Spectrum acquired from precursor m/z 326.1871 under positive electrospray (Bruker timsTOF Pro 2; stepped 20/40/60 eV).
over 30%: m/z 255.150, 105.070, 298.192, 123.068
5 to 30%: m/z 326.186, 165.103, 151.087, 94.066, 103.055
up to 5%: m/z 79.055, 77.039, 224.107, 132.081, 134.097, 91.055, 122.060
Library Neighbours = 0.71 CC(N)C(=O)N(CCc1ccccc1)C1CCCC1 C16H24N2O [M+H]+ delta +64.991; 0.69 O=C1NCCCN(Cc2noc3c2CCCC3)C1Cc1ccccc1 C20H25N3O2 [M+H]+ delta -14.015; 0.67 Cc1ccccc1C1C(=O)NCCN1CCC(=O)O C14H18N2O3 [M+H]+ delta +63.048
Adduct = [M+H]+
Neutral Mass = 325.1790
Formula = C19H23N3O2
Fragments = 298.192 C18H24N3O+, 255.150 C16H19N2O+, 105.070 C8H9+
Diagnostic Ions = 77.039 = phenyl
Rdbe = 10
Groups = lactam, tertiary amine, benzene ring, pyridine
Smiles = Cn1ccc(CN2CCCNC(=O)C2Cc2ccccc2)cc1=O
